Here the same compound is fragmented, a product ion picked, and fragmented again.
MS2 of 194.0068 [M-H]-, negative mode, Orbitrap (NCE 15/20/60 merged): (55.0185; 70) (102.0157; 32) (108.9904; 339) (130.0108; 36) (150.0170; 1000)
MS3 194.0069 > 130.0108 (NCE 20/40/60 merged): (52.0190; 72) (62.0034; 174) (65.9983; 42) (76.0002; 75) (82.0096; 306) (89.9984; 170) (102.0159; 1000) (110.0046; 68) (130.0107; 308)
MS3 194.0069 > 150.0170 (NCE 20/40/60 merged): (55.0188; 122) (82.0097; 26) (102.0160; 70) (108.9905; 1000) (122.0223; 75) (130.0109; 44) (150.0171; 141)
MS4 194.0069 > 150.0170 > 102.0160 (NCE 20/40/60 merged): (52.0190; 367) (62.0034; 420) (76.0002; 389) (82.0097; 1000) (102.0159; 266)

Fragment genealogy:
C6H3F3NO3- -(CHFO2)-> C5H2F2NO-
C6H3F3NO3- -(CO2)-> C5H3F3NO- -(CHFO)-> C4H2F2N-
formula	C6H4F3NO3
smiles	Cc1nc(C(F)(F)F)c(C(=O)O)o1
